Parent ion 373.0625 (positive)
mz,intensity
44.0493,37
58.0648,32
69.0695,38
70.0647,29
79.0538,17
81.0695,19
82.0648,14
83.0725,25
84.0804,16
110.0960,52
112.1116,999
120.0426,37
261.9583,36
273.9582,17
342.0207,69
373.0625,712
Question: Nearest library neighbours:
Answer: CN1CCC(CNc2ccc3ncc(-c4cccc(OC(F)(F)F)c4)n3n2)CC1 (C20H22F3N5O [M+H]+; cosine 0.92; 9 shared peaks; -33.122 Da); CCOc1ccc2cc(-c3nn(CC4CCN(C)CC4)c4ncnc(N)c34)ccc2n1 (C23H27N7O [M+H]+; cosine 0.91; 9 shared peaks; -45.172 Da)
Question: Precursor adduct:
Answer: [M+H]+
Question: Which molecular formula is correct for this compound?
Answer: C12H17IN6
Question: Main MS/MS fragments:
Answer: 342.0207 C11H13IN5+; 261.9583 C5H5IN5+; 112.1116 C7H14N+; 110.0960 C7H12N+; 69.0695 C5H9+; 58.0648 C3H8N+; 44.0493 C2H6N+
Question: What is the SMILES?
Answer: CN1CCC(Cn2nc(I)c3c(N)ncnc32)CC1
Question: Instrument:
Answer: Orbitrap ID-X
Question: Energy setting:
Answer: stepped or merged NCE 20/45/60
